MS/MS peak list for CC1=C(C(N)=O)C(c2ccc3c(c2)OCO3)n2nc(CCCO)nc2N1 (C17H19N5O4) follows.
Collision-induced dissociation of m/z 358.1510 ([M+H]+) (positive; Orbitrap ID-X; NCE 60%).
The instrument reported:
big peaks (above 30% of base peak): 149.0820, 151.0612, 199.0387
mid-size peaks (5-30%): 115.0540, 125.0819, 143.0489, 167.0925, 171.0439
